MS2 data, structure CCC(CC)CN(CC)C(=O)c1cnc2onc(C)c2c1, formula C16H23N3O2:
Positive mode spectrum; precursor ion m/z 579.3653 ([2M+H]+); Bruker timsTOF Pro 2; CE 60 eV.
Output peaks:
INTENSE [over 30%]: 161.035 [C8H5N2O2+]; 163.051 [C8H7N2O2+]; 206.093 [C10H12N3O2+]; 290.187 [C16H24N3O2+] | MODERATE [5 to 30%]: 151.051 | FAINT [up to 5%]: 128.144 [C8H18N+]; 133.040 [C7H5N2O+]; 135.056 [C7H7N2O+]; 136.040
Ion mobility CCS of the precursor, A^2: 241.1
